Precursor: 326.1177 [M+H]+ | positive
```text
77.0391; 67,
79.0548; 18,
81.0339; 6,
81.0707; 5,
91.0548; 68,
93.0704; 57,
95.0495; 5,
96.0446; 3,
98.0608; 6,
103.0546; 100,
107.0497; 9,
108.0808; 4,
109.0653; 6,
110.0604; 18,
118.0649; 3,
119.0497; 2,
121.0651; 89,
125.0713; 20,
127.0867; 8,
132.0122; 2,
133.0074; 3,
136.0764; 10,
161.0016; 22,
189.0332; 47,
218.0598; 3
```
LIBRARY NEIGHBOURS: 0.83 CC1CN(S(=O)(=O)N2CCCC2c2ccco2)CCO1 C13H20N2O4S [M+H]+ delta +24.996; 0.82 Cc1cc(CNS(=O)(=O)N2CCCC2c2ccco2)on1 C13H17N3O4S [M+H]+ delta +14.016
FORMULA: C14H19N3O4S
PRECURSOR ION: C14H20N3O4S+
SMILES: CCc1cc(CNS(=O)(=O)N2CCCC2c2ccco2)on1
INSTRUMENT: Bruker timsTOF Pro 2
COLLISION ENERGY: 40 eV
CCS: 165.3
